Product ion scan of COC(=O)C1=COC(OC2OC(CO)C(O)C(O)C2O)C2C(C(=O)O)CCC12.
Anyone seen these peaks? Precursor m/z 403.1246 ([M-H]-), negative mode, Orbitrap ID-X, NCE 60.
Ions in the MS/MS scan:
strong (>30%): 59.0135 65.0393 68.9979 101.0241 119.0499 147.0449 165.0553
medium (5-30%): 67.0186 71.0135 91.0550 93.0342 95.0499 121.0293 127.0397 137.0605 139.0398
